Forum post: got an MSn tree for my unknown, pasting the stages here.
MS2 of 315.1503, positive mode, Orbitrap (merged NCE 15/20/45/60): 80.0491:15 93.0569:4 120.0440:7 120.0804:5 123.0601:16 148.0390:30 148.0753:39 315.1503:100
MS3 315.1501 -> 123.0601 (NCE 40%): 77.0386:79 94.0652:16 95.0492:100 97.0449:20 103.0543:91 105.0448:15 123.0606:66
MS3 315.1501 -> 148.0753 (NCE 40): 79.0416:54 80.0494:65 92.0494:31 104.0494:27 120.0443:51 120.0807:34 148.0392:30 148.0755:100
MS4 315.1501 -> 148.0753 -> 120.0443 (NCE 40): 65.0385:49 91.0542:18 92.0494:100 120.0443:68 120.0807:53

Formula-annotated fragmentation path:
C18H20FN2O2+ -(C10H12N2O2)-> C8H8F+
C18H20FN2O2+ -(C9H10FNO)-> C9H10NO+ -(C2H4)-> C7H6NO+
adduct	[M+H]+
formula	C18H19FN2O2
smiles	Cc1ccc(CNC(=O)C2CCOC2c2ccncc2)cc1F
